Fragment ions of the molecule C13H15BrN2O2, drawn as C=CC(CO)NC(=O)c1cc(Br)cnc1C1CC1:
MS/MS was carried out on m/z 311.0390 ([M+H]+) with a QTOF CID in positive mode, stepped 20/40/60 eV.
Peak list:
#peak_mz	INTENSITY	ion
311.0389	53	C13H16BrN2O2+
240.9975	59	C9H10BrN2O+
223.9708	100	C9H7BrNO+
222.9870	11	C9H8BrN2+
195.9763	25	C8H7BrN+
145.0528	22	C9H7NO+
117.0577	60	C8H7N+
90.0467	9
CCS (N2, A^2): 164.7
